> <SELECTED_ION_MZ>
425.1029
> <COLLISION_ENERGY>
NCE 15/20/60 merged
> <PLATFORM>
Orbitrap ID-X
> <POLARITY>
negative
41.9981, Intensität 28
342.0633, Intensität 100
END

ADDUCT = [M-H]-
FORMULA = C21H19ClN4O4
DIAGNOSTIC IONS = 41.9981 = cyanate
CLASS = Organoheterocyclic compounds > Quinolines and derivatives > Quinoline carboxamides
GROUPS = amide; methoxy; urea; benzene ring; pyridine; aryl chloride
NAME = Lenvatinib
SMILES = COc1cc2nccc(Oc3ccc(NC(=O)NC4CC4)c(Cl)c3)c2cc1C(N)=O
